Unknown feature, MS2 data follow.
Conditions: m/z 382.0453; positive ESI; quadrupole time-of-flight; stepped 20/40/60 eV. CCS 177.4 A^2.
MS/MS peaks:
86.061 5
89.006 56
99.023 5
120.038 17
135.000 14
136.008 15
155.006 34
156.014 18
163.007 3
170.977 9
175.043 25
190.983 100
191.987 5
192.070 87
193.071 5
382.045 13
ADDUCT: [M+H]+
FORMULA: C15H18Cl2FNO3S
SMILES: CC(NC(=O)C(C)(C)S(=O)(=O)C1CC1)c1c(Cl)ccc(F)c1Cl
